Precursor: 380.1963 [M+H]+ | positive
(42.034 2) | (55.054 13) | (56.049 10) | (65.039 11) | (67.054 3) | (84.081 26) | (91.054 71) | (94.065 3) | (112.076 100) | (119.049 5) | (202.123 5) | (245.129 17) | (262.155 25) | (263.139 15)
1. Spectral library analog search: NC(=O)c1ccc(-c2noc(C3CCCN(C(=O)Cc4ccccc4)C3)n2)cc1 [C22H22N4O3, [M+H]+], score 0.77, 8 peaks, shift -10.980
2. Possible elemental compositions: C22H25N3O3 (-1.5 ppm), C17H25F4N3O2 (+1.9 ppm), C19H26FN3O4 (-4.5 ppm); 30 CHNOPSFCl formulas within 5 ppm
3. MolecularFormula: C22H25N3O3
4. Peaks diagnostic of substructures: 91.054 = benzyl/tropylium, 84.081 = tetrahydropyridinium (piperidine type)
5. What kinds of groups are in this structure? amide, urea, benzene ring, piperidine
6. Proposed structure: O=C(NCc1ccccc1)C1CCN(C(=O)NC2COc3ccccc32)CC1
7. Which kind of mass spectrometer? Orbitrap ID-X, MSn scans merged into one pseudo-MS2
8. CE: merged NCE 15/20/40/60
